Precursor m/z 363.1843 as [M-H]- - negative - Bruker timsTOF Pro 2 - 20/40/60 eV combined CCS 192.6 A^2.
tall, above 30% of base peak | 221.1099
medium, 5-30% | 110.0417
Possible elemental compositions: C19H29N2O3P (0.0 ppm), C18H25FN4O3 (+1.4 ppm), C18H28N4O2S (-4.7 ppm); 47 CHNOPSFCl formulas within 10 ppm. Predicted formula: C18H25FN4O3. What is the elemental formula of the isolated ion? C18H24FN4O3-. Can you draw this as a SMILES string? CN(CC)C(=O)CNC(=O)N1CCC(C(=O)Nc2ccc(F)cc2)CC1.
